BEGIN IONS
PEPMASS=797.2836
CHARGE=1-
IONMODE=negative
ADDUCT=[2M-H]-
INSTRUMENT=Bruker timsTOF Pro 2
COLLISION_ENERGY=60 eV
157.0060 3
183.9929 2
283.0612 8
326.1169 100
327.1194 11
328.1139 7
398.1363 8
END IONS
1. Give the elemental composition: C19H26ClNO6
2. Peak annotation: 398.1363 C19H25ClNO6-, 326.1169 C16H21ClNO4-
3. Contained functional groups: carboxylic acid; amide; methoxy; benzene ring; aryl chloride
4. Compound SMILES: O=C(c1cc(Cl)c(OC(C)C)c(OC)c1)N(CCC(=O)O)C1CCOCC1
